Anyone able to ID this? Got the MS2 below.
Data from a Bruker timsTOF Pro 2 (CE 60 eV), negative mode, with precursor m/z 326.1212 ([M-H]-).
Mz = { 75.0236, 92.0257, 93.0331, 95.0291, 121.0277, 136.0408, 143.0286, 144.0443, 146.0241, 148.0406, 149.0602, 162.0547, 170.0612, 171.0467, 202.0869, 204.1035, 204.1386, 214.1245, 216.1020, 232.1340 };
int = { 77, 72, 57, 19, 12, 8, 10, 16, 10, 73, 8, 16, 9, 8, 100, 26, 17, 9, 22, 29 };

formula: C16H19F2NO4
smiles: C1(CCC(=O)O)CCCCN1C(=O)c1cccc(OC(F)F)c1
